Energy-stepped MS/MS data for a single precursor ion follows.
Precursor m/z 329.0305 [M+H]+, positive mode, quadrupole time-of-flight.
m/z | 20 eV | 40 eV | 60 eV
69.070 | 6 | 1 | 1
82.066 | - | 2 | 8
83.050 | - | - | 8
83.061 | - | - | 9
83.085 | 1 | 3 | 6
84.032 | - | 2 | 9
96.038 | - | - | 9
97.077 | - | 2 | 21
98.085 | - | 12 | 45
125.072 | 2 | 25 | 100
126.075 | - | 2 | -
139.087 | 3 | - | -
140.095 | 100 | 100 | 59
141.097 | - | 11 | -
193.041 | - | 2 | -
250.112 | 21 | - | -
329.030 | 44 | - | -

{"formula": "C13H14BrFN2O2", "smiles": "CC(C)(C)c1nnc(COc2ccc(F)cc2Br)o1"}
